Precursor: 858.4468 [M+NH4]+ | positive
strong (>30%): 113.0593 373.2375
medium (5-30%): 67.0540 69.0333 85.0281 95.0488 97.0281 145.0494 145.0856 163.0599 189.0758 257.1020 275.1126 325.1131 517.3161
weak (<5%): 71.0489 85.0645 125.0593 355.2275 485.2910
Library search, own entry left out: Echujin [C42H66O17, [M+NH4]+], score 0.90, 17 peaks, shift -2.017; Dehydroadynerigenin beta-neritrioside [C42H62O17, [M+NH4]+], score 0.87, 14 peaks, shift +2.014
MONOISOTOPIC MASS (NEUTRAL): 840.4144
Candidate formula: C42H64O17
What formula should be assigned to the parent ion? C42H68NO17+
Compound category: Organic oxygen compounds > Organooxygen compounds > Carbohydrates and carbohydrate conjugates
Suggested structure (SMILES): COC1CC(OC2CCC3(C)C(CCC45CCC(C6=CC(=O)OC6)C(C)(CCC43)C5=O)C2)OC(C)C1OC1OC(COC2OC(CO)C(O)C(O)C2O)C(O)C(O)C1O
Instrument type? Orbitrap ID-X
Collision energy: merged NCE 15/20/60
